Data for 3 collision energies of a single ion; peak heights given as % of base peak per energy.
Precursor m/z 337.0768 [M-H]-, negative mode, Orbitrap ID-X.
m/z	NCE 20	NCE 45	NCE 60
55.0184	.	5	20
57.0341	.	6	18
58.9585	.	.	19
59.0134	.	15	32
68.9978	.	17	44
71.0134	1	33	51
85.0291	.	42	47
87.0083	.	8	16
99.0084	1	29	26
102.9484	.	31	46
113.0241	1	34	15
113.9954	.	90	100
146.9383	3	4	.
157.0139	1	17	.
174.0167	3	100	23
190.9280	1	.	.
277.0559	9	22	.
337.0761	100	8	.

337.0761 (C12H17O11-) rules the low-energy spectrum, and 113.9954 (C4H2O4-) rules the high-energy one.
{"fragments": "277.0559 C10H13O9-; 174.0167 C6H6O6-; 157.0139 C6H5O5-; 113.9954 C4H2O4-; 113.0241 C5H5O3-; 99.0084 C4H3O3-; 87.0083 C3H3O3-; 85.0291 C4H5O2-", "formula": "C12H18O11", "np_class": "Carbohydrates / Saccharides", "smiles": "OC(CO)C1OC(=O)C(OC2OC(CO)C(O)C(O)C2O)=C1O", "name": "ascorbyl glucoside"}
